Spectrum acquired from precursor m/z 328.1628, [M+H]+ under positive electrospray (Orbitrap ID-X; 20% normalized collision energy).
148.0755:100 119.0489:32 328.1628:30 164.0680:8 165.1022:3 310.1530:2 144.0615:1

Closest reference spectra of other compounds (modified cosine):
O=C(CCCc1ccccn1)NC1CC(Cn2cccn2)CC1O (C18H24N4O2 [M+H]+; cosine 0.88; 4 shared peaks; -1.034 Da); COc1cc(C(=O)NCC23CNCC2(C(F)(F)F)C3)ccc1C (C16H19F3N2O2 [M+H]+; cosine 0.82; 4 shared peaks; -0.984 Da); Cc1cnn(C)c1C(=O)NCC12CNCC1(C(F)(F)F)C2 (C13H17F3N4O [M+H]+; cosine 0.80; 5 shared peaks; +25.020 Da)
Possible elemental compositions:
C14H17N9O (-0.3 ppm), C16H20F3N3O (-1.0 ppm), C13H27ClFN3OS (+2.4 ppm), C13H21F4N3O2 (-4.5 ppm); 18 CHNOPSFCl formulas within 5 ppm
Which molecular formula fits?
C16H20F3N3O
Assign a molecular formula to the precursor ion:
C16H21F3N3O+
For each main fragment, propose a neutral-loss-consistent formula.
165.1022 C9H13N2O+, 164.0680 C7H9F3N+, 148.0755 C9H10NO+, 119.0489 C8H7O+
Suggested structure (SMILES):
NCCc1ccc(C(=O)NCC23CNCC2(C(F)(F)F)C3)cc1
